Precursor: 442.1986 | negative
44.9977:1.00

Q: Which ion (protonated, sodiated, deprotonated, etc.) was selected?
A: [M+HCOO]-
Q: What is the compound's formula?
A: C22H27N3O4
Q: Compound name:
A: 2-benzyl-N-{[4-(carbamoylmethoxy)-3-methoxyphenyl]methyl}pyrrolidine-1-carboxamide
Q: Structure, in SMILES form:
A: COc1cc(CNC(=O)N2CCCC2Cc2ccccc2)ccc1OCC(N)=O
Q: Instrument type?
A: Orbitrap ID-X
Q: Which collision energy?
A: NCE 60%
